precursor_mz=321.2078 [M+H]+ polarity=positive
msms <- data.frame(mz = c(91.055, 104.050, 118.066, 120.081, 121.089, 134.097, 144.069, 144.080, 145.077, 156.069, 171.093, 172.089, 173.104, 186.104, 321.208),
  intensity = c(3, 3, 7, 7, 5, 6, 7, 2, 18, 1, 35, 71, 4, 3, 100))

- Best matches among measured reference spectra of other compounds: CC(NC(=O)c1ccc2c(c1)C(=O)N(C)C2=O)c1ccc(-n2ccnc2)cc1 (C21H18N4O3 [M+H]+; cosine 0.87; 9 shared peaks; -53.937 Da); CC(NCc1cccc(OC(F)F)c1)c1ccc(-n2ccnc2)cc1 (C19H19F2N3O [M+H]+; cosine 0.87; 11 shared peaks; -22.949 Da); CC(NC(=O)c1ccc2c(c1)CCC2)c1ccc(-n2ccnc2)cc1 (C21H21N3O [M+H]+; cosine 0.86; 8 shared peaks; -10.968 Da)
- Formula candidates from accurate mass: C20H24N4 (+1.3 ppm), C17H25FN4O (-2.2 ppm), C12H28N6O2S (+3.4 ppm), C16H30ClFN2O (-8.0 ppm); 18 CHNOPSFCl formulas within 10 ppm
- Anyone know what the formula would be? C20H24N4
- Fragment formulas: 172.089 C10H10N3+, 171.093 C11H11N2+, 145.077 C9H9N2+
- Can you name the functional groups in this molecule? secondary amine, aniline nitrogen, benzene ring, imidazole
- Propose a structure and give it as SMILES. c1c(CNC(C)c2ccc(-n3ccnc3)cc2)cccc1N(C)C
- Which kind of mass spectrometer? Bruker timsTOF Pro 2
- Energy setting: 20/40/60 eV combined
- Collision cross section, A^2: 175.8
